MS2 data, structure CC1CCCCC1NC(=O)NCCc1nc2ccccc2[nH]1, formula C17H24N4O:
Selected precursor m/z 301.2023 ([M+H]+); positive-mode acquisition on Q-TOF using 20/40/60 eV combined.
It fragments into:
92.050	5	C6H6N+
131.061	3	C8H7N2+
132.069	16	C8H8N2+
133.077	17	C8H9N2+
145.077	32	C9H9N2+
162.103	13	C9H12N3+
188.083	100	C10H10N3O+
301.204	6	C17H25N4O+
CCS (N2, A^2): 178.6
